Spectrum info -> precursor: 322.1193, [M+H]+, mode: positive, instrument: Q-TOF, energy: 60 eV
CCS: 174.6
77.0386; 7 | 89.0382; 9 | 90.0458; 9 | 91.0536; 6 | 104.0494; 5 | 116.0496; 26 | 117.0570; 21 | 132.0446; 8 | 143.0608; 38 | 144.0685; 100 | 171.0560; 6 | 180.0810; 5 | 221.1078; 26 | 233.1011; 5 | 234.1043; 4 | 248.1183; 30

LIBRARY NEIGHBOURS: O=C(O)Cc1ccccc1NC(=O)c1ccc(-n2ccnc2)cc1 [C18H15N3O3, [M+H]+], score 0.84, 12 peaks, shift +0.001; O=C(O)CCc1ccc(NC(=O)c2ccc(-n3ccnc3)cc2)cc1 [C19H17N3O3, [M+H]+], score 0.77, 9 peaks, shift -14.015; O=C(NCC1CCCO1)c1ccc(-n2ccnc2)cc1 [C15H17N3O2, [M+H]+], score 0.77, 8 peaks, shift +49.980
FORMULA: C18H15N3O3
FRAGMENTS: 248.1183 C16H14N3+; 144.0685 C9H8N2+; 143.0608 C9H7N2+
SMILES: O=C(O)Cc1cccc(NC(=O)c2ccc(-n3ccnc3)cc2)c1
